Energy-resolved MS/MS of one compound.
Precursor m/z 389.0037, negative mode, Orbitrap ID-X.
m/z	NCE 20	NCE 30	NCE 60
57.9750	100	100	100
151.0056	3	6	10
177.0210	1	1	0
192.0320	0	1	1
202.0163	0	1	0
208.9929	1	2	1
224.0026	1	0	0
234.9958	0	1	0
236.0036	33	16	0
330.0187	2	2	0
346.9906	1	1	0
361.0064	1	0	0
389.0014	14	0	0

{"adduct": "[M-H]-", "formula": "C17H12Cl2N4OS", "smiles": "O=C1CN2NC(=S)N(c3ccc(Cl)cc3)C2=CN1c1ccc(Cl)cc1"}
